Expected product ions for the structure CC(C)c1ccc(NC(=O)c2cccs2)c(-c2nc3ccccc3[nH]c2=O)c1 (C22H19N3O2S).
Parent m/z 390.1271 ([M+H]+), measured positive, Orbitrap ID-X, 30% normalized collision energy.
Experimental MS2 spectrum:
110.9897 <100> = C5H3OS+
262.1341 <14> = C17H16N3+
306.1241 <6> = C18H16N3O2+
372.1165 <6> = C22H18N3OS+
390.1276 <2> = C22H20N3O2S+
